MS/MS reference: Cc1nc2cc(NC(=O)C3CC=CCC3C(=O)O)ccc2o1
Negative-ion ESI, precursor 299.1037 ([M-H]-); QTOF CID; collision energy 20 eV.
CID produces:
strong (>30%): 151.0400 255.1138 281.0930 299.1034
medium (5-30%): 107.0496 147.0564 253.0984
weak (<5%): 173.0358
